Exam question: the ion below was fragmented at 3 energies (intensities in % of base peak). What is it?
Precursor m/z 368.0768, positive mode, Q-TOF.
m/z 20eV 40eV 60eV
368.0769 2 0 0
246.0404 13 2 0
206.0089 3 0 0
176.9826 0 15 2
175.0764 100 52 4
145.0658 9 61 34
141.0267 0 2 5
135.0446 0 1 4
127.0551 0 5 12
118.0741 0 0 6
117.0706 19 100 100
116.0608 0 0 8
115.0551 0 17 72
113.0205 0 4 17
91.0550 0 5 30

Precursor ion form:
[M+H]+
Formula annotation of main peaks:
246.0404 C10H10F2NO2S+; 176.9826 C6H3F2O2S+; 113.0205 C6H3F2+
Which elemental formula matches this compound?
C17H15F2NO4S
Enter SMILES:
O=S(=O)(c1cccc(F)c1F)N1CCCC1c1ccc2c(c1)OCO2
